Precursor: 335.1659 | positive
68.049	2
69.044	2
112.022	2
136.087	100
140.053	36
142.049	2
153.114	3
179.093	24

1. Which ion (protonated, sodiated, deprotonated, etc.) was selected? [M+H]+
2. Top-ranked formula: C15H22N6OS
3. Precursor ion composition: C15H23N6OS+
4. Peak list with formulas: 179.093 C8H11N4O+; 140.053 C7H10NS+; 136.087 C7H10N3+
5. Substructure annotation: urea, thiazole
6. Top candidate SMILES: CCC(NC(=O)NC1CCCn2nc(C)nc21)c1nc(C)cs1
7. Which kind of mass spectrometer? Bruker timsTOF Pro 2
8. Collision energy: 40 eV
9. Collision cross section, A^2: 178.7
